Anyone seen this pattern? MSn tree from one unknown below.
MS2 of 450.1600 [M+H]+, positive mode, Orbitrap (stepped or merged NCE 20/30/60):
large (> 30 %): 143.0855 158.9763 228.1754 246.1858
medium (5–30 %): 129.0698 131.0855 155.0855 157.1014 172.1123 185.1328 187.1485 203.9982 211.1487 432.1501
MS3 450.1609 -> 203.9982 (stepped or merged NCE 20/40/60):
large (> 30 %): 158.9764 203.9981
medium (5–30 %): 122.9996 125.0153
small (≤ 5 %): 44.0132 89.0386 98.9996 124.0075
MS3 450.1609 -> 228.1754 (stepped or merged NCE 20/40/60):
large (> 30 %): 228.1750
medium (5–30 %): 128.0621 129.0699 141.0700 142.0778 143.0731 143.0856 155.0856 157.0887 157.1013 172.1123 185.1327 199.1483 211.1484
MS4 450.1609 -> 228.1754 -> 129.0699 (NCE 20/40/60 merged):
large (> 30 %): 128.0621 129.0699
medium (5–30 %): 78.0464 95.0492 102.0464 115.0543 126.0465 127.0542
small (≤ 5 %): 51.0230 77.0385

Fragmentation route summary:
C24H30Cl2NO3+ -(C16H22O2)-> C8H8Cl2NO+
C24H30Cl2NO3+ -(C8H8Cl2O3)-> C16H22N+ -(C6H13N)-> C10H9+
Determine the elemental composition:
C24H29Cl2NO3
Compound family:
Organoheterocyclic compounds / Tetrahydroisoquinolines
Assigned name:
Mevidalen
Write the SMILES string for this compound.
CC1c2cccc(CCC(C)(C)O)c2CC(CO)N1C(=O)Cc1c(Cl)cccc1Cl
